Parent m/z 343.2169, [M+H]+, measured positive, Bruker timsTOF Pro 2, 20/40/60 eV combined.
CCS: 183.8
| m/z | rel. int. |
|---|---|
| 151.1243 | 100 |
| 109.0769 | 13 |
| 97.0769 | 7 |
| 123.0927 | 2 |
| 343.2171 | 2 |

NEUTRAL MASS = 342.2089
PRECURSOR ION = C16H31N4O2S+
FRAGMENTS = 151.1243 C9H15N2+; 109.0769 C6H9N2+; 97.0769 C5H9N2+
FORMULA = C16H30N4O2S
RDBE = 4
SMILES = CN(C1CCN(Cc2cn(C)nc2C(C)(C)C)CC1)S(C)(=O)=O
